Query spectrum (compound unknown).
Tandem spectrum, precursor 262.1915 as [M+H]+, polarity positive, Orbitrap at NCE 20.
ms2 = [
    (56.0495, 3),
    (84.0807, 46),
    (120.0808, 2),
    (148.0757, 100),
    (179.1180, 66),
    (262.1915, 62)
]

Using [M+H]+, the arithmetic 262.1915 - 1.0073 gives 261.1842 Da for M.
For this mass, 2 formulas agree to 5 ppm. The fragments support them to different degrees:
C15H23N3O +0.4 ppm, 100%
C12H24FN3O2 -4.0 ppm, 22%
Note: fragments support C15H23N3O best. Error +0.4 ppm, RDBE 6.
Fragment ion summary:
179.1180 C10H15N2O+, loss of C5H9N
148.0757 C9H10NO+, loss of C6H14N2
84.0807 C5H10N+, loss of C10H14N2O; tetrahydropyridinium (piperidine type)
Which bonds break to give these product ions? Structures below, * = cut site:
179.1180 *N(C)C(=O)c1cccc(N(C)C)c1
148.0757 *C(=O)c1cccc(N(C)C)c1
84.0807 *C1CCNCC1
Verdict: CN(C)c1cccc(C(=O)N(C)C2CCNCC2)c1 (formula C15H23N3O).
